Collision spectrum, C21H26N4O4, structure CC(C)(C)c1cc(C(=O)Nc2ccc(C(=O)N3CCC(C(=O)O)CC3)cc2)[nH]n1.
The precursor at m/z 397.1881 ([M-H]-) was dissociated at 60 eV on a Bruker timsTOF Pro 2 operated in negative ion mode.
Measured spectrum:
over 30% | 123.092 [C7H11N2-], 128.071 [C6H10NO2-]
5 to 30% | 92.050 [C6H6N-], 107.061 [C6H7N2-], 108.068, 118.030 [C7H4NO-], 142.054 [C9H6N2-], 160.038, 199.124, 203.119 [C12H15N2O-], 227.120 [C14H15N2O-], 229.099 [C13H13N2O2-], 242.129 [C14H16N3O-]
up to 5% | 108.046 [C6H6NO-], 110.061 [C6H8NO-], 339.156
